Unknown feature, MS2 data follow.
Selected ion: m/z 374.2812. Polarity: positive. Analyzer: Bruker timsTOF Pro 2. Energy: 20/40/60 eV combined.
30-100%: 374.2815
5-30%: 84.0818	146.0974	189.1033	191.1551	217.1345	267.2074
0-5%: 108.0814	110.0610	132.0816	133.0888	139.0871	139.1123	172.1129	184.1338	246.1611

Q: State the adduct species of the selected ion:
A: [M+H]+
Q: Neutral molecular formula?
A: C22H35N3O2
Q: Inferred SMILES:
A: C1(C(C)(C)C)OCCC1CNC(=O)N1CCC(N(C)c2ccccc2)CC1
